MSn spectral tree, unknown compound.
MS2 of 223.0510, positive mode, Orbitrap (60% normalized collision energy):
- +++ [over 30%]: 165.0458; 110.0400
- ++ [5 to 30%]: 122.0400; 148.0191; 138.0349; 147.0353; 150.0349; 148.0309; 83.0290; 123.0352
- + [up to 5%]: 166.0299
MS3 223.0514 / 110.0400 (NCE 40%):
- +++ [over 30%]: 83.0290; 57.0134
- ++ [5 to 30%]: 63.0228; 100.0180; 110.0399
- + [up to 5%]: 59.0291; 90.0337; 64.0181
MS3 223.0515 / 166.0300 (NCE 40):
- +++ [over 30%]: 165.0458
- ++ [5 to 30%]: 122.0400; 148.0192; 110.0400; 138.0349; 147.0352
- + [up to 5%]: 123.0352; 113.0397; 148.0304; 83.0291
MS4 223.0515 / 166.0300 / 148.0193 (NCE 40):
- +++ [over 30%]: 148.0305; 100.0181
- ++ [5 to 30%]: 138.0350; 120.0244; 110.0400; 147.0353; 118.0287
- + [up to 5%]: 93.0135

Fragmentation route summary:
C10H8FN2O3+, minus C2H3NO gives C8H5FNO2+, minus H2O gives C8H3FNO+
Which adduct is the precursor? [M+H]+. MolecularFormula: C10H7FN2O3. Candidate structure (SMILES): O=C(O)Cn1cnc2ccc(F)cc2c1=O.
